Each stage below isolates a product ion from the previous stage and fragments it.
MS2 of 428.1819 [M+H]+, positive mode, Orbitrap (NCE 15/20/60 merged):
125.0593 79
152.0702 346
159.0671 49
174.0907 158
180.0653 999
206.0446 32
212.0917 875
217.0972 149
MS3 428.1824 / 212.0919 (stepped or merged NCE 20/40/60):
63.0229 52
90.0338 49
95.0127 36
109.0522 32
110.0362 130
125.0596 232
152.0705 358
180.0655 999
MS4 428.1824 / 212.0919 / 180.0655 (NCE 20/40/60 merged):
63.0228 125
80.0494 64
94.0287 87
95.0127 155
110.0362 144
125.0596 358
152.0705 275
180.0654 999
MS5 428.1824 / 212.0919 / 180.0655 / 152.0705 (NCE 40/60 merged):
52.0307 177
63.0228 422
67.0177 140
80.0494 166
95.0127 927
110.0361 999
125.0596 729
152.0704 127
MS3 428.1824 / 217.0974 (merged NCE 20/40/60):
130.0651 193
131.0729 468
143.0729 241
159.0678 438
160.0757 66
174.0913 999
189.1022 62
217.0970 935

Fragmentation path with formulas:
C22H26N3O6+, minus C12H12N2O2 gives C10H14NO4+, minus CH4O gives C9H10NO3+, minus CO gives C8H10NO2+
C22H26N3O6+, minus C10H13NO4 gives C12H13N2O2+
{"formula": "C22H25N3O6", "class": "Benzoic acids and derivatives", "smiles": "COC(=O)c1cc(OC)c(OC)cc1NC(=O)NCCc1c[nH]c2ccc(OC)cc12"}
